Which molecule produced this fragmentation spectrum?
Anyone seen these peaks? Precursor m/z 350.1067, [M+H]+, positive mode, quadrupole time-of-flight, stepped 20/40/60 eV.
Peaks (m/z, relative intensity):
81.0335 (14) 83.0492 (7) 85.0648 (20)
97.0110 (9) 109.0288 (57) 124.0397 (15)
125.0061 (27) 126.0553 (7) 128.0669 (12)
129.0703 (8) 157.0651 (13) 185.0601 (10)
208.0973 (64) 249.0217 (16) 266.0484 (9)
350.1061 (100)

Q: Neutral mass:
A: 349.0984
Q: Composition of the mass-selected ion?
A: C17H20NO5S+
Q: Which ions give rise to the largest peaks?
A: 208.0973 C11H14NO3+, 125.0061 C6H5OS+, 109.0288 C6H5O2+
Q: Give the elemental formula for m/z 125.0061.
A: C6H5OS+
Q: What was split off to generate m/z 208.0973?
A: C6H6O2S
Q: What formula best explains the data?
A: C17H19NO5S
Q: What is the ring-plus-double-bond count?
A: 9
Q: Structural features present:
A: amide; benzene ring; furan
Q: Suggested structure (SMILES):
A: O=C(NCC1CCCO1)c1occc1CS(=O)(=O)c1ccccc1
